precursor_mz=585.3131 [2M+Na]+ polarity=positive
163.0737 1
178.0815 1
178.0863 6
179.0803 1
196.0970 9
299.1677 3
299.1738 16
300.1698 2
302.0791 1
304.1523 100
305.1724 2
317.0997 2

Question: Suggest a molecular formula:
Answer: C15H23NO4
Question: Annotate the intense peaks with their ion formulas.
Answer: 304.1523 C15H23NNaO4+, 196.0970 C10H14NO3+, 178.0863 C10H12NO2+
Question: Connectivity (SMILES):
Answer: O=C(O)CCN(C(=O)CC1C=CCC1)C1CCOCC1
Question: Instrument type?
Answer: Bruker timsTOF Pro 2
Question: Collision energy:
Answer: 40 eV
Question: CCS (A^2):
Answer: 243.6
